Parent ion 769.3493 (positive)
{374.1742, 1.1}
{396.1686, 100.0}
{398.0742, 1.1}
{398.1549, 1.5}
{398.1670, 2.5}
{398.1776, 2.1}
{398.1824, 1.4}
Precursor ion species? [2M+Na]+
From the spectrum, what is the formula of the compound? C23H23N3O2
Give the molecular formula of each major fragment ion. 396.1686 C23H23N3NaO2+
Instrument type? Bruker timsTOF Pro 2
Which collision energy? 20 eV
CCS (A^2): 275.5
